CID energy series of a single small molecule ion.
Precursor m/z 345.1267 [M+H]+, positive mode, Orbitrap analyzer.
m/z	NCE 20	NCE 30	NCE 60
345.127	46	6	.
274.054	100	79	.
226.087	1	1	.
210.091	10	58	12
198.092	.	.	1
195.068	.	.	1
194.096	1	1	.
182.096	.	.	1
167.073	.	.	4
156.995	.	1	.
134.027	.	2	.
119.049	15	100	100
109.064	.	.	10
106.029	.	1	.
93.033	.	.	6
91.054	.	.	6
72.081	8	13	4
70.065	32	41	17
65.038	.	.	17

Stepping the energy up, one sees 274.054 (C14H12NO3S+) lose its lead to 119.049 (C8H7O+).
Assign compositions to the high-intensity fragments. 274.054 C14H12NO3S+, 210.091 C14H12NO+, 119.049 C8H7O+, 72.081 C4H10N+, 70.065 C4H8N+
What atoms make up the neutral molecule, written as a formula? C18H20N2O3S
Annotated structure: Cc1cccc(C(=O)Nc2ccc(S(=O)(=O)N3CCCC3)cc2)c1
